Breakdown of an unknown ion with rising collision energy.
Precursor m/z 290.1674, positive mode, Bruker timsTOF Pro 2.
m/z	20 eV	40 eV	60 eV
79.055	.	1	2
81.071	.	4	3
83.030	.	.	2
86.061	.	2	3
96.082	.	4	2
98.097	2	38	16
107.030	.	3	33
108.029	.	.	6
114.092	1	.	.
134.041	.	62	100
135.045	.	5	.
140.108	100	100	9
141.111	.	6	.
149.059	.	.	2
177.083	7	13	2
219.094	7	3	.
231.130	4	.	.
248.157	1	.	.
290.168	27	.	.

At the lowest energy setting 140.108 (C8H14NO+) is the base peak; at the highest, 134.041 (C8H5FN+) is.
1. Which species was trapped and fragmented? [M+H]+
2. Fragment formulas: 177.083 C10H10FN2+; 140.108 C8H14NO+; 134.041 C8H5FN+; 107.030 C7H4F+; 98.097 C6H12N+
3. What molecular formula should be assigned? C16H20FN3O
4. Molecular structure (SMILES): CC(=O)N1CCN(Cc2ccc(F)cc2C#N)C(C)(C)C1
